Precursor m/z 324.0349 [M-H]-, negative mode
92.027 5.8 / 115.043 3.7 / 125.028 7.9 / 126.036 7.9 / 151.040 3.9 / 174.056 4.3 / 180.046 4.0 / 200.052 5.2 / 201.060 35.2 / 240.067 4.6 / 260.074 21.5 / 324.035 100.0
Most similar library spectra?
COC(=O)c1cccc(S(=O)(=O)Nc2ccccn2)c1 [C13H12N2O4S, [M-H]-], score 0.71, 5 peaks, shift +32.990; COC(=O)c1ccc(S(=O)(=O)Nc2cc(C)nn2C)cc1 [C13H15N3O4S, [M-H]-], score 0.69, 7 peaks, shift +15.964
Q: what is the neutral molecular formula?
C14H12FNO5S
Give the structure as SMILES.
COC(=O)c1ccc(S(=O)(=O)Nc2cc(O)cc(F)c2)cc1
Instrument:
Bruker timsTOF Pro 2
Which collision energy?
stepped 20/40/60 eV
CCS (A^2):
172.7
